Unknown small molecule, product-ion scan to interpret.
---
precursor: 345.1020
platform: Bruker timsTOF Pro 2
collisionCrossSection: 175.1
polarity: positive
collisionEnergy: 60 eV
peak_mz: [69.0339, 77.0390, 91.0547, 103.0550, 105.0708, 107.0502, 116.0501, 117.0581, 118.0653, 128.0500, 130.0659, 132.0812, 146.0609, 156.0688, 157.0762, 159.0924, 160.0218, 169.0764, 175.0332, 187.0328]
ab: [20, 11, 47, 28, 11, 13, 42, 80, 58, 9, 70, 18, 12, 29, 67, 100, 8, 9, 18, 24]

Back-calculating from [M+H]+, 345.1020 - 1.0073 yields a neutral mass of 344.0947 Da.
formula_candidates=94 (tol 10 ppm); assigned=C16H16N4O3S; error=+1.2 ppm; rdbe=11
Fragments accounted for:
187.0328 C10H7N2S+, loss of C6H10N2O3
175.0332 C9H7N2S+, loss of C7H10N2O3
159.0924 C10H11N2+, loss of C6H6N2O3S
157.0762 C10H9N2+, loss of C6H8N2O3S
128.0500 C9H6N+, loss of C7H11N3O3S
91.0547 C7H7+, loss of C9H10N4O3S
77.0390 C6H5+, loss of C10H12N4O3S; phenyl
Structure: Cc1ccccc1-n1ccnc1S(=O)(=O)Cc1noc(C2CC2)n1 (C16H16N4O3S).
